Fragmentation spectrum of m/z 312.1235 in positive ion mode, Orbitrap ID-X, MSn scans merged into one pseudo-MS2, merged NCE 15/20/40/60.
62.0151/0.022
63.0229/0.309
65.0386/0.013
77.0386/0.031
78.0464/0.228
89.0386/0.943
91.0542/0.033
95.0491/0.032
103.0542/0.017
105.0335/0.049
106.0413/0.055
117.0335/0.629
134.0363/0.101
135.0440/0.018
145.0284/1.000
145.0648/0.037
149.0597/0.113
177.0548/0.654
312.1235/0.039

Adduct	[M+H-H2O]+
Formula	C18H19NO5
Fragments	177.0548 C10H9O3+; 149.0597 C9H9O2+; 145.0284 C9H5O2+; 134.0363 C8H6O2+; 117.0335 C8H5O+; 89.0386 C7H5+; 78.0464 C6H6+; 63.0229 C5H3+
Diagnostic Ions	177.0548 = feruloyl acylium; 91.0542 = benzyl/tropylium
Rdbe	10
Class	Phenylpropanoids and polyketides > Cinnamic acids and derivatives > Hydroxycinnamic acids and derivatives
Name	N-Feruloyloctopamine
Smiles	c1cc(O)ccc1C(O)CNC(=O)C=Cc1ccc(O)c(OC)c1
Reported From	Solanum melongena, Caroxylon tetrandrum and others
